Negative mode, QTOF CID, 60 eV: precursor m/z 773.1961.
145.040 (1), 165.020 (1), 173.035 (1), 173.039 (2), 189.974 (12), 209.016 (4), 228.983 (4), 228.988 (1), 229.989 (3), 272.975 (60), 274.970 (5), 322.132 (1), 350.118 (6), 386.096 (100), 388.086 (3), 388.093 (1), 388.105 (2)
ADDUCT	[2M-H]-
FORMULA	C16H22ClN3O4S
SMILES	CN(C(=O)CNC(=O)c1ccc(Cl)c(S(N)(=O)=O)c1)C1CCCCC1
